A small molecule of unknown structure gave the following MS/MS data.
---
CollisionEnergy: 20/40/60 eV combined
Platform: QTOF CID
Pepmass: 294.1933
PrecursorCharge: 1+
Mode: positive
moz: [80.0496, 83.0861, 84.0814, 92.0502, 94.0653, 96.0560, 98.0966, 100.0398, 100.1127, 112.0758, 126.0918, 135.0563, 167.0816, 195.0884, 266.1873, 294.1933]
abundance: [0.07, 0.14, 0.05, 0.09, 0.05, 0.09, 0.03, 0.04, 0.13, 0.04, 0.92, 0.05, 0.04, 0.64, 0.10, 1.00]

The [M+H]+ assignment implies a neutral mass of 294.1933 - 1.0073 = 293.1860 Da.
Q: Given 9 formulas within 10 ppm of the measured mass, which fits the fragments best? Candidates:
C12H28N3O3P -2.7 ppm, 85%
C14H23N5O2 +2.9 ppm, 100%
C9H24ClN9 +5.8 ppm, 86%
C9H21F2N9 -9.5 ppm, 61%
Alternative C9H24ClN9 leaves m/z 100.0398 unexplained; C14H23N5O2 annotates it as C4H6NO2+.
The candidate C14H23N5O2 wins on explained fragment intensity; error +2.9 ppm, RDBE 6.
My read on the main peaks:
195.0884 C8H11N4O2+, loss of C6H13N
135.0563 C7H7N2O+, loss of C7H17N3O
126.0918 C7H12NO+, loss of C7H12N4O
100.1127 C6H14N+, loss of C8H10N4O2
96.0560 C4H6N3+, loss of C10H18N2O2
92.0502 C6H6N+, loss of C8H18N4O2
84.0814 C5H10N+, loss of C9H14N4O2; tetrahydropyridinium (piperidine type)
83.0861 C6H11+, loss of C8H13N5O2
80.0496 C5H6N+, loss of C9H18N4O2
Fragment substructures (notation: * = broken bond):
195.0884 *C(=O)N1CC(OC)C(c2c[nH]nn2)C1
126.0918 *C(=O)N1CCC(C)CC1
100.1127 *N1CCC(C)CC1
96.0560 *CC(*)c1c[nH]nn1
Note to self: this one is C(=O)(N1CCC(C)CC1)N1CC(OC)C(c2c[nH]nn2)C1, C14H23N5O2.
